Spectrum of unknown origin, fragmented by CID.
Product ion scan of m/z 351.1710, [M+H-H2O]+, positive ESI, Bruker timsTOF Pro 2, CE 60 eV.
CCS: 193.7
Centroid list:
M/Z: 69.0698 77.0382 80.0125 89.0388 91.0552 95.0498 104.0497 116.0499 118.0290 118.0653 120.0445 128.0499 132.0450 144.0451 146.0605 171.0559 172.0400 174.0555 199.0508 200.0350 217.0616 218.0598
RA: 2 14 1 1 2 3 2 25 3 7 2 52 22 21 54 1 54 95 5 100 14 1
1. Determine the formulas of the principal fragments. 200.0350 C11H6NO3+; 174.0555 C10H8NO2+; 172.0400 C10H6NO2+; 146.0605 C9H8NO+; 144.0451 C9H6NO+; 132.0450 C8H6NO+; 128.0499 C9H6N+; 116.0499 C8H6N+
2. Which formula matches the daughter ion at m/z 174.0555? C10H8NO2+
3. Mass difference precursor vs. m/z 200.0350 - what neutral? C10H17N
4. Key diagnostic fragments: 77.0382 = phenyl
5. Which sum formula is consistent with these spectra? C21H24N2O4
6. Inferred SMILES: O=C(NC1CCCC1)c1ccc(NC(=O)C2C3C=CC(C3)C2C(=O)O)cc1
